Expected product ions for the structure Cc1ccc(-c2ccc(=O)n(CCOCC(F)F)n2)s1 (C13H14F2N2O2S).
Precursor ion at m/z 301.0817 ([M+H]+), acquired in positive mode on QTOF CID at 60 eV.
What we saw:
80.014 0.40
80.050 0.63
97.011 0.52
122.006 0.34
123.022 0.53
124.022 0.54
130.066 0.33
135.024 0.42
148.022 0.93
150.035 0.47
157.077 1.00
189.012 0.31 [C9H5N2OS+]
CCS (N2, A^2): 163.9
